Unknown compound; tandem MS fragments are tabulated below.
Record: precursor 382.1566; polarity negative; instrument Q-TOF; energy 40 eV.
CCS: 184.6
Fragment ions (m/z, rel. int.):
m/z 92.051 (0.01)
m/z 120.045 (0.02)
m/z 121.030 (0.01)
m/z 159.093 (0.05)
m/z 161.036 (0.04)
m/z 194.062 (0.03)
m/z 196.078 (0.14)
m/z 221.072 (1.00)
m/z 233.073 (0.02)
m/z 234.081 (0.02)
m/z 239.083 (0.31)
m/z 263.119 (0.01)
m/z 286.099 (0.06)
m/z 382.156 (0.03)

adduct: [M-H]-
precursor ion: C24H20N3O2-
formula: C24H21N3O2
groups: amide; benzene ring; indole
smiles: O=C(Nc1ccccc1C(=O)NCCc1c[nH]c2ccccc12)c1ccccc1
